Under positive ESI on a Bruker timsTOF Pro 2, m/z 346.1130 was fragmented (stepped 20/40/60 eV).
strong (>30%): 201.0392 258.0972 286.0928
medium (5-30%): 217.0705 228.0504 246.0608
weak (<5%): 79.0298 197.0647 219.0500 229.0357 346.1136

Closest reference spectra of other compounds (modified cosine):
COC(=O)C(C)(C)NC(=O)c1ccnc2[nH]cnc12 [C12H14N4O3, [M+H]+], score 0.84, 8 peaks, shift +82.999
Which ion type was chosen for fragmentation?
[M+H]+
Formula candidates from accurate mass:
C13H14F3N5O3 (+2.5 ppm), C11H11F4N9 (-4.7 ppm), C15H21ClFN3OS (-6.0 ppm), C9H21FN5O4PS (+6.2 ppm); 72 CHNOPSFCl formulas within 10 ppm
Formula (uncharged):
C13H14F3N5O3
The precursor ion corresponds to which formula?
C13H15F3N5O3+
Connectivity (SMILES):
FC(F)(F)c1nc2nc(C)cc(C(=O)NC(C)(C)C(=O)OC)n2n1
